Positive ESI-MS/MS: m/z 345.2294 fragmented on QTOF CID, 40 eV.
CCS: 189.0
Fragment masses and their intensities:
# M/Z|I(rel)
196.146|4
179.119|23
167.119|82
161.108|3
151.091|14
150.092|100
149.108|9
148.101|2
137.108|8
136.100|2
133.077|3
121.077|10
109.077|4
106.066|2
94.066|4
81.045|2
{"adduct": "[M+H]+", "formula": "C19H28N4O2", "fragments": "179.119 C10H15N2O+; 167.119 C9H15N2O+; 150.092 C9H12NO+; 149.108 C9H13N2+; 121.077 C7H9N2+", "smiles": "CCn1nccc1C1OCCC1CNC(=O)c1cc(CC(C)C)c[nH]1"}
